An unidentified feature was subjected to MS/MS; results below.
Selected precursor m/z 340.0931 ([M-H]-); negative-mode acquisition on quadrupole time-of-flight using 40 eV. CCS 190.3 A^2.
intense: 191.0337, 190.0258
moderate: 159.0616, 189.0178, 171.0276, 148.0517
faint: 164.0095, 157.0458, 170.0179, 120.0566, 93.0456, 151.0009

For [M-H]- the neutral molecule weighs 340.0931 + 1.0073 = 341.1004.
77 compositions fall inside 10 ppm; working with C18H16FN3OS (+1.7 ppm; RDBE 12).
With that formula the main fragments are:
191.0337 C11H8FS-, loss of C7H7N3O
190.0258 C11H7FS-, loss of C7H8N3O
189.0178 C11H6FS-, loss of C7H9N3O
171.0276 C11H7S-, loss of C7H8FN3O
148.0517 C7H6N3O-, loss of C11H9FS
The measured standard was 4-(4-fluorophenyl)-5-methyl-N-[(2-methylpyrimidin-4-yl)methyl]thiophene-2-carboxamide (C18H16FN3OS), SMILES Cc1nccc(CNC(=O)c2cc(-c3ccc(F)cc3)c(C)s2)n1.
